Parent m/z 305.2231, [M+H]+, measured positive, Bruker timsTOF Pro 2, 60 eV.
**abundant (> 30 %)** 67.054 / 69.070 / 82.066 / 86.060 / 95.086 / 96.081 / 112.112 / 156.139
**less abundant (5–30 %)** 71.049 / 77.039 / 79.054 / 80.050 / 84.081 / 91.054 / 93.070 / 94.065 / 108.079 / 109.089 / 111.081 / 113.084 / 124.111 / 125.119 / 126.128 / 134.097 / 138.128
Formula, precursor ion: C18H29N2O2+
Product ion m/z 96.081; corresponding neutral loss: C12H19NO2
Formula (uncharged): C18H28N2O2
Connectivity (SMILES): CCCC1(CO)CCN(CC(=O)Nc2cccc(CC)c2)C1
